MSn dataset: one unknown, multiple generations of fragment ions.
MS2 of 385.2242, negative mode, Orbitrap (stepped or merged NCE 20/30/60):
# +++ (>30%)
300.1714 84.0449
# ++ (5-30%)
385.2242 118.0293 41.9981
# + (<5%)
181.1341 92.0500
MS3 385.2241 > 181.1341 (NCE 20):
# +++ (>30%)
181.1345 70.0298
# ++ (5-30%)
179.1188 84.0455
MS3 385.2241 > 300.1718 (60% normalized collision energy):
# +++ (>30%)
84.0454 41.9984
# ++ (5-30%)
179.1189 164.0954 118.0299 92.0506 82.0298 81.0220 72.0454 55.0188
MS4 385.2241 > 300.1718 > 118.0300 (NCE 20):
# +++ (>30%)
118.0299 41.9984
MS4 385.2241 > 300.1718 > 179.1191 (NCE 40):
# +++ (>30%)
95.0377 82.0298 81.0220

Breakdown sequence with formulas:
C21H29N4O3- -(C11H12N2O2)-> C10H17N2O-
C21H29N4O3- -(C4H7NO)-> C17H22N3O2- -(C10H18N2O)-> C7H4NO-
C21H29N4O3- -(C4H7NO)-> C17H22N3O2- -(C7H7NO)-> C10H15N2O-
Adduct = [M-H]-
Formula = C21H30N4O3
Smiles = CN(CC1CCN(C(=O)Nc2ccccc2)CC1)C(=O)CCN1CCCC1=O
